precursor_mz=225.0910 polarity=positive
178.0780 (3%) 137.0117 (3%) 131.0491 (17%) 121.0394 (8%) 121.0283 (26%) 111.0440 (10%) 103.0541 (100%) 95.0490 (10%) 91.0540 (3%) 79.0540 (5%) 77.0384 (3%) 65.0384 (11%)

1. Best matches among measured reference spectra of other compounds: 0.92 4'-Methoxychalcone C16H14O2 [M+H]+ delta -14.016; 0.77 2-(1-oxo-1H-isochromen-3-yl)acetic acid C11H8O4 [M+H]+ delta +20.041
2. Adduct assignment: [M+H]+
3. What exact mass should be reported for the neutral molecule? 224.0837
4. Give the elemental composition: C15H12O2
5. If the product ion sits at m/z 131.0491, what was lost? C6H6O
6. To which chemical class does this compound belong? Phenylpropanoids and polyketides > Linear 1,3-diarylpropanoids > Chalcones and dihydrochalcones
7. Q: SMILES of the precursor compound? O=C(C=Cc1ccccc1)c1ccc(O)cc1
8. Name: 4'-Hydroxychalcone
9. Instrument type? Orbitrap ID-X
10. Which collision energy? 60% (normalized)
